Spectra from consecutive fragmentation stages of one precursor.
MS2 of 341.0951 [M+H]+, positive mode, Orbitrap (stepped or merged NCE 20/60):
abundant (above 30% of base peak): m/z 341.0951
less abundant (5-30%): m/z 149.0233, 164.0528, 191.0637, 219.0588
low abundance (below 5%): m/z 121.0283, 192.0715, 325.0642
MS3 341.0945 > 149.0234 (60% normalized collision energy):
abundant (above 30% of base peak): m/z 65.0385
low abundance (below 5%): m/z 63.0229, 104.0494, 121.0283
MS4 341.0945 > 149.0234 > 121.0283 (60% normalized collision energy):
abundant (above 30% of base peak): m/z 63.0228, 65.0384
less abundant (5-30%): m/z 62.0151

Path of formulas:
C18H17N2O3S+ -(C10H12N2S)-> C8H5O3+ -(CO)-> C7H5O2+
Identify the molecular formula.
C18H16N2O3S
SMILES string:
Cc1nc2sc(C(=O)c3ccc4c(c3)OCO4)c(N)c2c(C)c1C
